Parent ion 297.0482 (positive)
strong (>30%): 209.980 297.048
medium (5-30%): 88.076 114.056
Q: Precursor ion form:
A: [M+H]+
Q: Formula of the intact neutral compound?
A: C11H12N4O2S2
Q: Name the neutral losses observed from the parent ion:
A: C4H9NO (morpholine) to 209.980
Q: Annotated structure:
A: O=C(Nc1nnc(-c2ccsc2)s1)N1CCOCC1
Q: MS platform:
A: Bruker timsTOF Pro 2
Q: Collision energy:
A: 20 eV
Q: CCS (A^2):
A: 165.0
